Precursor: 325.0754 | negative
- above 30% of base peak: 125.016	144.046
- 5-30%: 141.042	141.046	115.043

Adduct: [M-H]-
Neutral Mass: 326.0822
Candidate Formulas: C18H15ClN2O2 (+1.4 ppm), C19H18OS2 (+8.5 ppm), C16H14ClF3N2 (+8.9 ppm); 81 CHNOPSFCl formulas within 10 ppm
Formula: C18H15ClN2O2
Name: N-[2-(4-chlorophenyl)ethyl]-4-(1,3-oxazol-5-yl)benzamide
Smiles: O=C(NCCc1ccc(Cl)cc1)c1ccc(-c2cnco2)cc1
Instrument: Bruker timsTOF Pro 2
Collision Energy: 40 eV
Ccs: 184.0
